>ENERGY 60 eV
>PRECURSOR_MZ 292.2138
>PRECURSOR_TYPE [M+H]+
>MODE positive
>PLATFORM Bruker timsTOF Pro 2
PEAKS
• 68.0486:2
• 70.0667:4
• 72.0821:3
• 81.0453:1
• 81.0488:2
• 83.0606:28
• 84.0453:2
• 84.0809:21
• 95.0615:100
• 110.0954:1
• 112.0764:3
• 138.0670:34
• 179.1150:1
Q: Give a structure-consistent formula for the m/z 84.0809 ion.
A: C5H10N+
Q: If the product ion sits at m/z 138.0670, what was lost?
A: C9H18N2
Q: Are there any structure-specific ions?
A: 84.0809 = tetrahydropyridinium (piperidine type), 70.0667 = pyrrolinium (proline/pyrrolidine immonium)
Q: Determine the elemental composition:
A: C15H25N5O
Q: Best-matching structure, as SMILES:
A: C1(N2CCCC2)CCCN(C(=O)NCc2cncn2C)C1
